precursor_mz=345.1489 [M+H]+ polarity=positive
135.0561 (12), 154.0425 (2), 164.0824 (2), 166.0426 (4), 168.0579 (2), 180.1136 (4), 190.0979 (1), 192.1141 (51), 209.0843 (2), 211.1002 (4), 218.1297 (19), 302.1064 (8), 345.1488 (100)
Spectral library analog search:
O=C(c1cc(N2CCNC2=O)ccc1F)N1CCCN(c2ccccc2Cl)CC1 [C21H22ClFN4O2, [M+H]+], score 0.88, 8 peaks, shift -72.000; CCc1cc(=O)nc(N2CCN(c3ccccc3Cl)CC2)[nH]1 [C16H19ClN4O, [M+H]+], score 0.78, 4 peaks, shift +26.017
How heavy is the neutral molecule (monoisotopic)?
344.1404
Neutral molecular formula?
C18H21ClN4O
Main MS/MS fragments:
302.1064 C16H17ClN3O+; 218.1297 C12H16N3O+; 135.0561 C7H7N2O+
Which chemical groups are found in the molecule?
amide; aniline nitrogen; benzene ring; pyrazole; aryl chloride
Output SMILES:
c1ccc(N2CCCN(C(=O)c3n[nH]c4c3CCC4)CC2)c(Cl)c1
Instrument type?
Bruker timsTOF Pro 2
Which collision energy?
20 eV
Collision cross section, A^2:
177.1
